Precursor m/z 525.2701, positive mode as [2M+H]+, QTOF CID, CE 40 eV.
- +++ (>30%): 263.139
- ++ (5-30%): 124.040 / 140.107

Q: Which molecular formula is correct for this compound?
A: C14H18N2O3
Q: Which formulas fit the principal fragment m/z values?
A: 263.139 C14H19N2O3+; 140.107 C8H14NO+; 124.040 C6H6NO2+
Q: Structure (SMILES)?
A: C1CCCC12C(O)CCN2C(=O)c1cncc(O)c1
